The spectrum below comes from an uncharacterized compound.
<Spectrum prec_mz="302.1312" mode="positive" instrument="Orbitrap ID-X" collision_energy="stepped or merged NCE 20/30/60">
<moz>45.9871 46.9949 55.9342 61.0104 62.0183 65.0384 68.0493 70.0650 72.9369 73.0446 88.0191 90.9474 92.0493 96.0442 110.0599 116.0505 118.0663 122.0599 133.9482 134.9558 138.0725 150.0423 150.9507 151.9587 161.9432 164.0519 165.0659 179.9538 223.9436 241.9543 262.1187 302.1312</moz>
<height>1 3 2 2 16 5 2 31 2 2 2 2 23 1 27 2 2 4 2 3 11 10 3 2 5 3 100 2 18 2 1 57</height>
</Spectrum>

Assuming [M+H]+, what neutral mass results? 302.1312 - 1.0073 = 301.1239 Da.
Mass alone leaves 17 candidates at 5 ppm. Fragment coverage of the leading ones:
C13H17F2N3O3 +0.4 ppm, 77%
C9H16FN9S +1.9 ppm, 65%
C7H18F2N7O2P +3.8 ppm, 68%
C16H16FN3O2 +4.2 ppm, 72%
C16H16FN3O2 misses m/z 138.0725; C13H17F2N3O3 gets it as C5H10F2NO+.
The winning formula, C13H17F2N3O3, shows a +0.4 ppm deviation and RDBE 6.
Sub-formulas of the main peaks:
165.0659 C8H9N2O2+, loss of C5H9F2NO
150.0423 C7H6N2O2+, loss of C6H12F2NO
138.0725 C5H10F2NO+, loss of C8H8N2O2
122.0599 C7H8NO+, loss of C6H10F2N2O2
110.0599 C6H8NO+, loss of C7H10F2N2O2
92.0493 C6H6N+, loss of C7H12F2N2O3
70.0650 C4H8N+, loss of C9H10F2N2O3; pyrrolinium (proline/pyrrolidine immonium)
Substructure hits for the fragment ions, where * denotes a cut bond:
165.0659 *C(=O)Nc1nc(C)ccc1OC
138.0725 *N1CCC(OC(F)F)C1
122.0599 *c1nc(C)ccc1OC
92.0493 *c1ccc(C)nc1*
These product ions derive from COc1ccc(C)nc1NC(=O)N1CCC(OC(F)F)C1, molecular formula C13H17F2N3O3.
